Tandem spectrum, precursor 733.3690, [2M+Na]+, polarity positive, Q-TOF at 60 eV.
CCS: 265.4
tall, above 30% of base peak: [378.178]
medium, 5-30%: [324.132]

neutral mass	355.1896
formula	C20H25N3O3
precursor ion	C40H50N6NaO6+
smiles	CCn1cc(C2CN(C(=O)c3ccccc3OCC3CC3)CCO2)cn1
